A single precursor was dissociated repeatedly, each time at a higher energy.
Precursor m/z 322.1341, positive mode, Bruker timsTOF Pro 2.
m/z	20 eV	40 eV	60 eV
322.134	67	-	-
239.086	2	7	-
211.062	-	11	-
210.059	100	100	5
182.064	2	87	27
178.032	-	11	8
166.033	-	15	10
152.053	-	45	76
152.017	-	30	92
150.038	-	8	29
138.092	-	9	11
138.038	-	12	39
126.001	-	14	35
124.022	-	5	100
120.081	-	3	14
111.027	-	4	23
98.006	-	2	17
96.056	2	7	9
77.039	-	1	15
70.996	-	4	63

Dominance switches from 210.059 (C10H12NO2S+) to 124.022 (C6H6NS+) across the collision energy range.
Adduct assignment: [M+H]+. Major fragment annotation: 210.059 C10H12NO2S+, 182.064 C9H12NOS+, 178.032 C9H8NOS+, 166.033 C8H8NOS+, 152.053 C8H10NS+, 152.017 C7H6NOS+, 150.038 C8H8NS+, 138.038 C7H8NS+. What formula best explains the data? C14H19N5O2S. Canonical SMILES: Cc1nc(C2CCCOC2)sc1C(=O)NCc1nncn1C. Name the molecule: 4-methyl-N-[(4-methyl-4H-1,2,4-triazol-3-yl)methyl]-2-(oxan-3-yl)-1,3-thiazole-5-carboxamide.
